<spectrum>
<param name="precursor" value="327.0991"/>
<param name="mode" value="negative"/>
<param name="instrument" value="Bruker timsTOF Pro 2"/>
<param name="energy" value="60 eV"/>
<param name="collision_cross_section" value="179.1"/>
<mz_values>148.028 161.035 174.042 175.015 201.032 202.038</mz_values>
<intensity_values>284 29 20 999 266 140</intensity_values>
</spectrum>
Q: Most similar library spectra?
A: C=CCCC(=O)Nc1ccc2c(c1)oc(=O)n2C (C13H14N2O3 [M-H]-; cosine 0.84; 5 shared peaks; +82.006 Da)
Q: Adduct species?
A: [M-H]-
Q: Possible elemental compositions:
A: C17H16N2O5 (+1.4 ppm), C16H19F2O3P (+7.3 ppm), C13H26FO2PS2 (-9.8 ppm); 67 CHNOPSFCl formulas within 10 ppm
Q: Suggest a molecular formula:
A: C17H16N2O5
Q: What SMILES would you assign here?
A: Cn1c(=O)oc2cc(NC(=O)C3C4C=CC(C4)C3C(=O)O)ccc21
